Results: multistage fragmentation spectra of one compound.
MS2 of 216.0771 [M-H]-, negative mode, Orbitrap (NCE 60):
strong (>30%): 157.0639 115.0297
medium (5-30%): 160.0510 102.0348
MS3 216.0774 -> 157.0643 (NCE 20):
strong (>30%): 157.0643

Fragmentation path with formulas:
C11H10N3O2- -(C2H3O2)-> C9H7N3-
Provide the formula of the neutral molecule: C11H11N3O2. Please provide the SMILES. Cc1nnc(-c2ccc(C(=O)O)cc2)n1C.
